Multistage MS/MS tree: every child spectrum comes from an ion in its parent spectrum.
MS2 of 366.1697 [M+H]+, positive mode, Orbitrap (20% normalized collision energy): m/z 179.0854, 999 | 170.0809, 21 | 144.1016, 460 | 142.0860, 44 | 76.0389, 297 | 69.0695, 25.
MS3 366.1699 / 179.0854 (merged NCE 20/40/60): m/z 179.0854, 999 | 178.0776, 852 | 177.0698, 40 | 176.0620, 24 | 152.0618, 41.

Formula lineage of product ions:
C22H24NO4+, minus C8H13NO4 gives C14H11+
Identify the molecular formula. C22H23NO4
Structure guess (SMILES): O=C(O)CN(C(=O)OCC1c2ccccc2-c2ccccc21)C1CCCC1
Annotated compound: N-Fmoc-N-cyclopentylglycine
